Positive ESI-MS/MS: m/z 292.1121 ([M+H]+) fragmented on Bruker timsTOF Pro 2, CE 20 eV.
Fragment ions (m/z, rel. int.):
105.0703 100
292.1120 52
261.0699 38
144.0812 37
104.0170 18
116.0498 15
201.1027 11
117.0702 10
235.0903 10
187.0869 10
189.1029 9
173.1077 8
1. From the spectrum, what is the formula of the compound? C14H17N3O2S
2. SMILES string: CNC(=O)CSc1nnc(CC(C)c2ccccc2)o1
